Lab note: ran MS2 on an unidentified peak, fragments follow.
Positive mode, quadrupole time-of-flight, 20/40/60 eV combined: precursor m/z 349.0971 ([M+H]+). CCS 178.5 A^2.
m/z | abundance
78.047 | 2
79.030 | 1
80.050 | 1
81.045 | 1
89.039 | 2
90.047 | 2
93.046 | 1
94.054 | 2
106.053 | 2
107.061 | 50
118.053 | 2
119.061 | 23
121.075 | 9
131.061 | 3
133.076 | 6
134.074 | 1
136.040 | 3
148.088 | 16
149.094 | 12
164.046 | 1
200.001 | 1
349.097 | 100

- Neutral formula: C15H16N4O4S
- Which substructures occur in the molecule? nitro; sulfonamide; benzene ring; pyrrolidine
- Connectivity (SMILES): Cc1ccc([N+](=O)[O-])cc1S(=O)(=O)N1CCC(c2cnccn2)C1
